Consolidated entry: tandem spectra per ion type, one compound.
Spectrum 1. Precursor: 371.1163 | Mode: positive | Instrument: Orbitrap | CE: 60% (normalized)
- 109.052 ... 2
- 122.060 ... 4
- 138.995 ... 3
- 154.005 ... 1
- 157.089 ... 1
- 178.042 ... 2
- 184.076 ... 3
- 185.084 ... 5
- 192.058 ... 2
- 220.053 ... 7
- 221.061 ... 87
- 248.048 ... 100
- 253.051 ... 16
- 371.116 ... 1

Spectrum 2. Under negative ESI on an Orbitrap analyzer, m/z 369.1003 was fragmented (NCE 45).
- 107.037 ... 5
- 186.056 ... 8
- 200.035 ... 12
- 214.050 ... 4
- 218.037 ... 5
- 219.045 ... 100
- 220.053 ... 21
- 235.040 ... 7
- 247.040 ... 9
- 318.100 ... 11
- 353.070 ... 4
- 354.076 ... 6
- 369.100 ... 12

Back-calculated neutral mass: 370.1090 from 371.1163 as [M+H]+, 370.1076 from 369.1003 as [M-H]-.
1. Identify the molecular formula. C20H19ClN2O3
2. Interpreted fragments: from the [M+H]+ precursor, 248.048 C13H11ClNO2+; 220.053 C12H11ClNO+; 184.076 C12H10NO+; 138.995 C7H4ClO+; 122.060 C7H8NO+
3. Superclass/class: Benzenoids > Benzene and substituted derivatives > Anilides
4. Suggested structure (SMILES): COc1ccc(NC(=O)c2ccc(NC3=C(C)C(=O)CC3)c(Cl)c2)cc1
